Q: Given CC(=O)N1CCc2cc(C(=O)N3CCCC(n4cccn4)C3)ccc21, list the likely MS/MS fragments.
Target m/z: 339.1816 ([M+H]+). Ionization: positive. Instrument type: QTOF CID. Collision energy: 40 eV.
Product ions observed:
m/e  relative abundance  Ion
118.0655  6  C8H8N+
146.0607  100  C9H8NO+
188.0712  65  C11H10NO2+
CCS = 182.9
